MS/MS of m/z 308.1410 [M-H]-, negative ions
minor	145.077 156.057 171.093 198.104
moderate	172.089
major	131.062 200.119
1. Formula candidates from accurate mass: C18H19N3O2 (+1.8 ppm), C17H24ClNO2 (-4.1 ppm), C11H16FN9O (+6.8 ppm); 27 CHNOPSFCl formulas within 10 ppm
2. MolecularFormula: C18H19N3O2
3. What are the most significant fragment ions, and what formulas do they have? 200.119 C12H14N3-, 198.104 C12H12N3-, 172.089 C10H10N3-, 156.057 C9H6N3-, 131.062 C8H7N2-
4. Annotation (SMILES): Cc1ccc2[nH]c(C3CCCN3C(=O)Cc3ccoc3)nc2c1
5. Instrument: Bruker timsTOF Pro 2
6. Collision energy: 40 eV
7. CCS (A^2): 177.8
